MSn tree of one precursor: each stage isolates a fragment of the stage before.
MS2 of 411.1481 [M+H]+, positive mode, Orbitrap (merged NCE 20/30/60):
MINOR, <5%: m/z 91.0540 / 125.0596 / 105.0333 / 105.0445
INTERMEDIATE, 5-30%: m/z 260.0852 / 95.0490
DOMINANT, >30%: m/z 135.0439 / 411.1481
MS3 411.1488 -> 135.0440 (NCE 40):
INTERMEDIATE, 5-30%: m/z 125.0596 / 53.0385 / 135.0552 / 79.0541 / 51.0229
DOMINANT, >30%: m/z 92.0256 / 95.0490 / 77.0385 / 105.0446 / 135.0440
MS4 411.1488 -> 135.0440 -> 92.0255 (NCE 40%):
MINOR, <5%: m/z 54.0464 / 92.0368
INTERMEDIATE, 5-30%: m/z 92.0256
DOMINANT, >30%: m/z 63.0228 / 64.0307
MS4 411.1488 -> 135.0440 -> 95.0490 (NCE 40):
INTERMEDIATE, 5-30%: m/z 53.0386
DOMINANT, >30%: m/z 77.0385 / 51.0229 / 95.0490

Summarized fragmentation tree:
C21H23N4O3S+ -(C13H16N4OS)-> C8H7O2+ -(C2H3O)-> C6H4O+
C21H23N4O3S+ -(C13H16N4OS)-> C8H7O2+ -(C2O)-> C6H7O+
Formula: C21H22N4O3S
Smiles: CCn1c(CNC(=O)c2ccc(OC)cc2)nnc1SCC(=O)c1ccccc1
